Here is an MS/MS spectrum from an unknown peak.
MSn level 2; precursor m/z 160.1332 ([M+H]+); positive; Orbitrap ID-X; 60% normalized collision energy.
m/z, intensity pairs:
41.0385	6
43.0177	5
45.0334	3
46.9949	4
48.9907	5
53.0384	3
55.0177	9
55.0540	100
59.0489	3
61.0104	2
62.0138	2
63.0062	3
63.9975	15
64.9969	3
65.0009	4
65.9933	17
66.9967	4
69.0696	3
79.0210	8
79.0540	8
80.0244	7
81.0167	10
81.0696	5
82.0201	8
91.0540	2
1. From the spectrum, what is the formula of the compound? C8H17NO2
2. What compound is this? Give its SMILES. NCCCCCCCC(=O)O
3. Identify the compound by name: 8-Aminooctanoic acid
